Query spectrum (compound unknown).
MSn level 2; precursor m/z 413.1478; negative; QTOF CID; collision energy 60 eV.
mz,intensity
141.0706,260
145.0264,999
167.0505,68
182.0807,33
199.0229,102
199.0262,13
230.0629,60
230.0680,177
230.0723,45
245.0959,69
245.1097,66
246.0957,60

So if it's [M-H]-, the molecule itself is 413.1478 + 1.0073 = 414.1551 Da.
Of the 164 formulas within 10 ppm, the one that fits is C23H21F3N2O2 (-1.1 ppm, RDBE 13).
Peak-by-peak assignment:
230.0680 C10H9F3N2O-, loss of C13H11O
167.0505 C12H7O-, loss of C11H13F3N2O
145.0264 C7H4F3-, loss of C16H16N2O2
141.0706 C11H9-, loss of C12H11F3N2O2
The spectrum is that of 2-[2-(naphthalen-1-yl)acetamido]-N-{1-[3-(trifluoromethyl)phenyl]ethyl}acetamide, C23H21F3N2O2, SMILES CC(NC(=O)CNC(=O)Cc1cccc2ccccc12)c1cccc(C(F)(F)F)c1.
